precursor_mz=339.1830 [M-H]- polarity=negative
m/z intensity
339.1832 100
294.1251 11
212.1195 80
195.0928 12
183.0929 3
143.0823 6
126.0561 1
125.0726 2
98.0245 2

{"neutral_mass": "340.1899", "formula": "C19H24N4O2", "precursor_ion": "C19H23N4O2-", "neutral_losses": "C2H7N (dimethylamine or ethylamine) to 294.1251", "groups": "amide; benzene ring; pyrrolidine; imidazole", "smiles": "CCNC(=O)CCC(=O)N1CCCC1c1nc(-c2ccccc2)c[nH]1", "instrument": "Bruker timsTOF Pro 2", "collision_energy": "20 eV", "ccs": "184.3"}
